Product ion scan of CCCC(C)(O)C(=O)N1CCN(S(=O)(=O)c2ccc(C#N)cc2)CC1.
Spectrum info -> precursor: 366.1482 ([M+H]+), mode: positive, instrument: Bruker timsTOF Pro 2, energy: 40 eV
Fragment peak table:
High [30-100%]: 252.080, 85.076, 102.034, 165.996. Mid [5-30%]: 320.144, 86.084, 87.081, 97.065, 278.060, 130.039, 69.071, 194.100, 120.046. Low [0-5%]: 112.064, 96.081, 104.050, 75.024, 94.066, 130.061, 109.077.
Collision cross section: 188.0
